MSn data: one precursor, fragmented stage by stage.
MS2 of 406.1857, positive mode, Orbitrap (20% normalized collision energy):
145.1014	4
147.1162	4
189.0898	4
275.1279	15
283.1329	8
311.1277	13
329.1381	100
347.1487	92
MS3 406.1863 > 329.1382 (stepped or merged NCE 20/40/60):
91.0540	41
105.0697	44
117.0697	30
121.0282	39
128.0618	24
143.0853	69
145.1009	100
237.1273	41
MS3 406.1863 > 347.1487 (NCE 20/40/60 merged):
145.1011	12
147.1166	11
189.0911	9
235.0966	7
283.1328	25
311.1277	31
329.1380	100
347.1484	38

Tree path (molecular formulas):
C21H28NO7+ -(C2H7NO2)-> C19H21O5+
C21H28NO7+ -(C2H5NO)-> C19H23O6+
{"adduct": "[M+NH4]+", "formula": "C21H24O7", "smiles": "CC(=O)OC1CC2C(=O)OC(c3ccoc3)CC2(C)C2CC3CC(C(=O)O3)C12", "name": "8-epidiosbulbin E acetate"}
